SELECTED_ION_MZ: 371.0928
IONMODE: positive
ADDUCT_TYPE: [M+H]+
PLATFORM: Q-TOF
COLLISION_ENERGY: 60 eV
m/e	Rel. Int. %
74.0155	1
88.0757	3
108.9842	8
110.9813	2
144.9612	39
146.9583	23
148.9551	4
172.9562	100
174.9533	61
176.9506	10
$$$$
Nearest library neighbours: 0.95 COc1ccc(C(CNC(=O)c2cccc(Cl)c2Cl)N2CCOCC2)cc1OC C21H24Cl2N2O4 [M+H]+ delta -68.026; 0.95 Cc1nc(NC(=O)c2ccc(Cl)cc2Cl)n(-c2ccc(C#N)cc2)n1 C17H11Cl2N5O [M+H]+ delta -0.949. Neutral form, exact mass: 370.0851. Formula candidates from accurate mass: C17H20Cl2N2O3 (+1.2 ppm), C15H22Cl2F2N2S (+1.7 ppm), C13H10N10O4 (-8.4 ppm); 156 CHNOPSFCl formulas within 10 ppm. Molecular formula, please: C17H20Cl2N2O3. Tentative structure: O=C(c1ccc(Cl)cc1Cl)N1CCC(C(=O)N2CCOCC2)CC1.
